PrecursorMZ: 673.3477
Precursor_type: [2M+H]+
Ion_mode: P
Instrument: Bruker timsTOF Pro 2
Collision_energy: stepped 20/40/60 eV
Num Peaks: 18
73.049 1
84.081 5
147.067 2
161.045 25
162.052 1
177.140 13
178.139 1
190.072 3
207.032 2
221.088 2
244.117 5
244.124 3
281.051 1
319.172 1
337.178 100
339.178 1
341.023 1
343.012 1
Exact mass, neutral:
336.1699
What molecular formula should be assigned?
C18H20N6O
Can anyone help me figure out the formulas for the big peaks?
337.178 C18H21N6O+; 177.140 C11H17N2+; 161.045 C7H5N4O+; 84.081 C5H10N+
2D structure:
O=C(Cc1nc2ncccn2n1)N1CCC(Nc2ccccc2)CC1
